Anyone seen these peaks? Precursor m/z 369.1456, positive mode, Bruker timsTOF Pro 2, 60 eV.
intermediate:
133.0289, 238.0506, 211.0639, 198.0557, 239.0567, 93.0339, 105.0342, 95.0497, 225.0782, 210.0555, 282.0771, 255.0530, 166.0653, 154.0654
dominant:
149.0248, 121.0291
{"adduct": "[M+H]+", "formula": "C20H20N2O5", "smiles": "COc1ccc(C(=O)N2CCCC2)cc1NC(=O)c1cccc(C(=O)O)c1"}
